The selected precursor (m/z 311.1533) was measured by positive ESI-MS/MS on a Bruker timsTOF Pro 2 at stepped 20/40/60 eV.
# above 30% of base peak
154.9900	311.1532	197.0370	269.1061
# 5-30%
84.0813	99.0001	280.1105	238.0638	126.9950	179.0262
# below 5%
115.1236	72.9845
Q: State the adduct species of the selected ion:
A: [M+H]+
Q: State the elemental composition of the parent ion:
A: C16H24ClN2O2+
Q: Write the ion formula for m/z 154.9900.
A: C7H4ClO2+
Q: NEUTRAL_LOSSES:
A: C3H6 (propene) to 269.1061
Q: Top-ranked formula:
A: C16H23ClN2O2
Q: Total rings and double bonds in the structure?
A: 6
Q: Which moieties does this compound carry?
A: amide, secondary amine, benzene ring, piperidine, aryl chloride
Q: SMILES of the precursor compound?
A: CNC1CCCN(C(=O)c2cc(Cl)ccc2OC(C)C)C1
